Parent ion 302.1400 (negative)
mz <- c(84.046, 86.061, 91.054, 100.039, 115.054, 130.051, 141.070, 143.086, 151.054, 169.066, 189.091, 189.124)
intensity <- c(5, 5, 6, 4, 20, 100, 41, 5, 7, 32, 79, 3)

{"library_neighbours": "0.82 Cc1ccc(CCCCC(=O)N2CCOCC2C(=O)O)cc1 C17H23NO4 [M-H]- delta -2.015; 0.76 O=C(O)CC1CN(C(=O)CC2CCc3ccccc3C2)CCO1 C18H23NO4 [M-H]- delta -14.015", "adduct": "[M-H]-", "formula": "C17H21NO4", "fragments": "189.091 C12H13O2-, 169.066 C12H9O-, 141.070 C11H9-, 130.051 C5H8NO3-, 115.054 C9H7-", "smiles": "O=C(O)C1COCCN1C(=O)CC1CCc2ccccc2C1", "instrument": "Bruker timsTOF Pro 2", "collision_energy": "60 eV", "ccs": "177.4"}
